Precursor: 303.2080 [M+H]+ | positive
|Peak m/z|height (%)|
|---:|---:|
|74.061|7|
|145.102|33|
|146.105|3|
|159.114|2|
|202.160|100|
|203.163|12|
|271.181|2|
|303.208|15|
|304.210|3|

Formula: C18H26N2O2
Smiles: COCC(N)C(=O)N(C1CC1)C1CC(c2ccccc2C)C1
Instrument: Bruker timsTOF Pro 2
Collision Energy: 20 eV
